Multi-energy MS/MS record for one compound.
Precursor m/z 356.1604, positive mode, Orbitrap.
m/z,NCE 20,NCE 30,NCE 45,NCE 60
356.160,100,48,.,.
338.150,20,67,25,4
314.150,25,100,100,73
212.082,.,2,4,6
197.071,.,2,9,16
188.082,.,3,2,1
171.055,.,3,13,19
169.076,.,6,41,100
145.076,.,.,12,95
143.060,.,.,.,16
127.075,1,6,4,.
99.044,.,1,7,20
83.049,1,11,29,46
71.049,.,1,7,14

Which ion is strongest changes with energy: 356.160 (C19H22N3O4+) at the low end, 169.076 (C11H9N2+) at the high end.
Note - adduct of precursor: [M+H]+
Fragment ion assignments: 338.150 C19H20N3O3+, 314.150 C17H20N3O3+, 197.071 C12H9N2O+, 171.055 C10H7N2O+, 169.076 C11H9N2+, 145.076 C9H9N2+, 143.060 C9H7N2+, 99.044 C5H7O2+
Write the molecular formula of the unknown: C19H21N3O4
Structure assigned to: N-(4-{1,4-DIOXA-8-AZASPIRO[4.5]DECANE-8-CARBONYL}QUINOLIN-8-YL)ACETAMIDE
What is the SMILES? CC(=O)Nc1cccc2c(C(=O)N3CCC4(CC3)OCCO4)ccnc12
